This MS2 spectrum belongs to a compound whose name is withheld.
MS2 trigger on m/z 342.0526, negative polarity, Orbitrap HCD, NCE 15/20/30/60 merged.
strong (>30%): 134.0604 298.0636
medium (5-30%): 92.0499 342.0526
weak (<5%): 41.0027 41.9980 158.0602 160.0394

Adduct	[M-H]-
Formula	C18H14ClNO4
Groups	lactone; amide; ketone; benzene ring; aryl chloride
Smiles	c1cc(C(C)=O)ccc1NC(=O)C1Cc2ccc(Cl)cc2C(=O)O1
